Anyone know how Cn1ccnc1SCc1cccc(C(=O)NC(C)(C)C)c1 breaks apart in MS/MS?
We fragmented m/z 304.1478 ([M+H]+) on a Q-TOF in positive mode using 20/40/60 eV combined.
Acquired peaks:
77.0396 96
79.0551 101
90.0471 94
106.0660 261
114.0253 70
116.0503 42
118.0421 118
121.0112 48
134.0611 854
149.0066 82
190.1235 431
203.0646 56
230.0755 59
231.0597 533
248.0857 739
304.1483 999
CCS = 171.2
